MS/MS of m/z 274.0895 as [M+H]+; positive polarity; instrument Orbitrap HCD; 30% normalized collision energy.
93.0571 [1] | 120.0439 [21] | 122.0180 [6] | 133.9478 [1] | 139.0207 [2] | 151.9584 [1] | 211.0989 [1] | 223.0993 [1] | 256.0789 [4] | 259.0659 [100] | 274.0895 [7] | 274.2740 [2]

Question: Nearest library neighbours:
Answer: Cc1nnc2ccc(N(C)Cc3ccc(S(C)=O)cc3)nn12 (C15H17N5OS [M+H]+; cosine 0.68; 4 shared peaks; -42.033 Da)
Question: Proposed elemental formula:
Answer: C15H15NO2S
Question: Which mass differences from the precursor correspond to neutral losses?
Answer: CH3 (a methyl radical) to 259.0659
Question: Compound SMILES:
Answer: c1(C)ccc(C(=O)Cc2ccc([S+](C)[O-])cc2)cn1
